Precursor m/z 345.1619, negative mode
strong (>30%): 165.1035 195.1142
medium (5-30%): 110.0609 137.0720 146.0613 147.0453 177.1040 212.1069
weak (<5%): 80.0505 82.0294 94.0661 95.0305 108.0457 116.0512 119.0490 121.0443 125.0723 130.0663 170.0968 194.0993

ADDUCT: [M-H]-
FORMULA: C19H23FN2O3
FRAGMENTS: 195.1142 C10H15N2O2-, 165.1035 C9H13N2O-, 147.0453 C9H7O2-
GROUPS: amide, benzene ring, pyrrolidine, aryl fluoride
SMILES: O=C(NC1CC1)C1CC2OCCC2N1C(=O)CCc1ccccc1F
INSTRUMENT: Bruker timsTOF Pro 2
COLLISION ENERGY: 40 eV
CCS: 181.2
